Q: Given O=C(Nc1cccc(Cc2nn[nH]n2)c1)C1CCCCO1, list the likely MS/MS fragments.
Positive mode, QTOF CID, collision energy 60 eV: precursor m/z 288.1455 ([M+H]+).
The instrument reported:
# over 30%
77.039 [C6H5+], 91.055 [C7H7+], 93.058 [C6H7N+], 106.066 [C7H8N+], 108.081 [C7H10N+], 130.066 [C9H8N+]
# 5 to 30%
79.055 [C6H7+], 85.066 [C5H9O+]
Collision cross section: 169.8
